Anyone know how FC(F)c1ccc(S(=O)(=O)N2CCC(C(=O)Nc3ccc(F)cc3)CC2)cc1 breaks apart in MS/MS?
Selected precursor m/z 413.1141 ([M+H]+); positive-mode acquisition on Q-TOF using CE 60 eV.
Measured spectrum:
82.065 (7, C5H8N+), 127.036 (100), 155.042 (11), 190.998 (8)
